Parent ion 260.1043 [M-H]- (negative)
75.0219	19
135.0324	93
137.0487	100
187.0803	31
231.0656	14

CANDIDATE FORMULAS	C13H15N3O3 (+0.9 ppm), C8H18F3N3OS (-2.6 ppm), C9H19F3NO2P (+3.9 ppm), C11H12FN7 (-8.6 ppm); 15 CHNOPSFCl formulas within 10 ppm
FORMULA	C13H15N3O3
FRAGMENTS	231.0656 C11H9N3O3-, 137.0487 C7H7NO2-, 135.0324 C7H5NO2-
SMILES	CCOc1ccc(NC(=O)c2cc[nH]n2)cc1CO
INSTRUMENT	Bruker timsTOF Pro 2
COLLISION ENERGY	40 eV
